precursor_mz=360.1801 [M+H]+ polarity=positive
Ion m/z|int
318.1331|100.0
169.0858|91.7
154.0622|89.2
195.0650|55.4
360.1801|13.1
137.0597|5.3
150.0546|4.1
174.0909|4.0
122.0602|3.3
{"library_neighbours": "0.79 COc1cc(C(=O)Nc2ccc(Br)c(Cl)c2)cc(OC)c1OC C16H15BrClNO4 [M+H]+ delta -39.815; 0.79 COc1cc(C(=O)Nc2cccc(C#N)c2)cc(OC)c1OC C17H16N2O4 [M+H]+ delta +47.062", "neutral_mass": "359.1733", "formula": "C20H25NO5", "fragments": "318.1331 C17H20NO5+; 195.0650 C10H11O4+; 169.0858 C9H13O3+; 154.0622 C8H10O3+; 137.0597 C8H9O2+", "smiles": "COc1cc(C(=O)Nc2cc(C)c(O)cc2C(C)C)cc(OC)c1OC", "name": "N-(4-Hydroxy-2-isopropyl-5-methylphenyl)-3,4,5-trimethoxybenzamide", "instrument": "Orbitrap ID-X", "collision_energy": "NCE 30"}
